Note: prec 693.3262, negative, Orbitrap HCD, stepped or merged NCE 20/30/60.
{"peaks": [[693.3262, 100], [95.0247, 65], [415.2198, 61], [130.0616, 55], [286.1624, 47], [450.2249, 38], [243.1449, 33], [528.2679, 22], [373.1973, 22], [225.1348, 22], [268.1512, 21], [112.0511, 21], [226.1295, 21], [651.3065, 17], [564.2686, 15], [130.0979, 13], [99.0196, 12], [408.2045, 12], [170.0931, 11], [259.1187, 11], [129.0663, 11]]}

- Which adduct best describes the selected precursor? [M-H]-
- Exact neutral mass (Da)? 694.3351
- Top-ranked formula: C33H43FN10O6
- Peak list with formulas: 528.2679 C24H34N9O5-, 286.1624 C10H20N7O3-, 130.0616 C4H8N3O2-, 112.0511 C4H6N3O-, 95.0247 C4H3N2O-
- Give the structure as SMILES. NC(=O)C(Cc1c[nH]c2ccccc12)NC(=O)CNC(=O)C(CCCN=C(N)N)NC(=O)C1CC(O)CN1C(=O)C(N)Cc1ccc(F)cc1
- Identify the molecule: Nemifitide
